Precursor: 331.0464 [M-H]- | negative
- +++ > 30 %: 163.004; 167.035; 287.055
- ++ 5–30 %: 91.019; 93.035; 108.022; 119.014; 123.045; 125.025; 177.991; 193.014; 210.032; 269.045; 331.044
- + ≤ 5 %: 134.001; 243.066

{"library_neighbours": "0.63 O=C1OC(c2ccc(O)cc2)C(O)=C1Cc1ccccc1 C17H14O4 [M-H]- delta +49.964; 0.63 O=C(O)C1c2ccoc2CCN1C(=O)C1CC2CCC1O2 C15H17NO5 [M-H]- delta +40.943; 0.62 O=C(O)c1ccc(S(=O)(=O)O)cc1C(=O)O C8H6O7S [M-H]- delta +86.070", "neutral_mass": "332.0532", "candidate_formulas": "C17H16O3S2 (-1.2 ppm), C16H12O8 (+1.4 ppm), C10H18Cl2N2O6 (-1.6 ppm), C11H22Cl2N2OS2 (-4.2 ppm); 50 CHNOPSFCl formulas within 5 ppm", "formula": "C16H12O8", "smiles": "COC(=O)c1cc(O)c(C(=O)c2c(O)cccc2C(=O)O)c(O)c1", "name": "2-(2,6-dihydroxy-4-methoxycarbonylbenzoyl)-3-hydroxybenzoic acid", "instrument": "Orbitrap ID-X", "collision_energy": "merged NCE 15/20/60"}
